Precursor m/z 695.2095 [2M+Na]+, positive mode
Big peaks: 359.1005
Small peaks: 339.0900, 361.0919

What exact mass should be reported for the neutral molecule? 336.1108
Which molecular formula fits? C17H18F2N2OS
MS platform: Bruker timsTOF Pro 2
Which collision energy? 40 eV
CCS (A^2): 261.0
